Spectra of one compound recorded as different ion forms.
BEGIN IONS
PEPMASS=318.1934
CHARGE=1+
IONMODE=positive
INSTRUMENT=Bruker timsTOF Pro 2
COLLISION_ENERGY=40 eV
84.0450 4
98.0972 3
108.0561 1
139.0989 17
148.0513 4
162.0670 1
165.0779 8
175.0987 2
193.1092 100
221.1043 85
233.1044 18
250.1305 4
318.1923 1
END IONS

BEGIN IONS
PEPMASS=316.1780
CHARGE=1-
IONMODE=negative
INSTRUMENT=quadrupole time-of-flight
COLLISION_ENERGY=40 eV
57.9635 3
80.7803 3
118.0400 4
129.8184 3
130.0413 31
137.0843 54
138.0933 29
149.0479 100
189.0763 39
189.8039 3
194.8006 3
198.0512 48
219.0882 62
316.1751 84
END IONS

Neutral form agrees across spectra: 317.1861 from 318.1934 as [M+H]+, 317.1853 from 316.1780 as [M-H]-.
Question: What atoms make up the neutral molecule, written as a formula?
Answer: C16H23N5O2
Question: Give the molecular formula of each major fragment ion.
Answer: from the [M+H]+ precursor, 233.1044 C11H13N4O2+, 221.1043 C10H13N4O2+, 193.1092 C9H13N4O+, 165.0779 C7H9N4O+, 139.0989 C6H11N4+
Question: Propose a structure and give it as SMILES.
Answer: N(C(=O)C1CC(=O)N(C2CCCC2)C1)c1cncnc1N(C)C
